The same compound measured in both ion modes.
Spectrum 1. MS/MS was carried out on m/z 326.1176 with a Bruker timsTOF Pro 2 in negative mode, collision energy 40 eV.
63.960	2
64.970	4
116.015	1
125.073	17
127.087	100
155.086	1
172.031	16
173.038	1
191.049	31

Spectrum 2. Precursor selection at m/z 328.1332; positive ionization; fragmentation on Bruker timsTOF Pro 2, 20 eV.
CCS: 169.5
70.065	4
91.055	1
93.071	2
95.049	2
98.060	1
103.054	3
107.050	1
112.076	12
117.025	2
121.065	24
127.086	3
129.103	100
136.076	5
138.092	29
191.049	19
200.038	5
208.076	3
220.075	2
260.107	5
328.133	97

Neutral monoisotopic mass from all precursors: 327.1249 from 326.1176 as [M-H]-, 327.1259 from 328.1332 as [M+H]+.
{"formula": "C14H21N3O4S", "fragments": "from the [M-H]- precursor, 191.049 C6H11N2O3S-, 172.031 C6H8N2O2S-, 127.087 C6H11N2O-, 125.073 C6H9N2O-, 64.970 HO2S-", "smiles": "CN1CC(NS(=O)(=O)N2CCCC2c2ccco2)CCC1=O"}
